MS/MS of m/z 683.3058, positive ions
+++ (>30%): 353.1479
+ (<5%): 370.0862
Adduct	[2M+Na]+
Neutral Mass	330.1580
Formula	C18H22N2O4
Fragments	353.1479 C18H22N2NaO4+
Instrument	Bruker timsTOF Pro 2
Collision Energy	20/40/60 eV combined
Ccs	255.2
